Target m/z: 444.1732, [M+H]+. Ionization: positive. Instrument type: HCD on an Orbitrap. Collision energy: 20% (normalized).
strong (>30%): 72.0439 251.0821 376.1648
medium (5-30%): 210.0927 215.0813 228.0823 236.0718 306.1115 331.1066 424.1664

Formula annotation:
C23H23F2N3O4
Annotate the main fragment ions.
376.1648 C22H22N3O3+, 215.0813 C12H11N2O2+, 72.0439 C3H6NO+
Putative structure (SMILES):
COc1cccc(C2(c3noc(C(F)(F)c4ccccc4OCC(=O)N(C)C)n3)CC2)c1
